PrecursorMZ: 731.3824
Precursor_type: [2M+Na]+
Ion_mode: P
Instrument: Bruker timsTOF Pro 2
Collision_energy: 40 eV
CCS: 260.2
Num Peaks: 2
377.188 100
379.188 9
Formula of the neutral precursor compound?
C18H30N2O3S
Write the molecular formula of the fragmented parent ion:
C36H60N4NaO6S2+
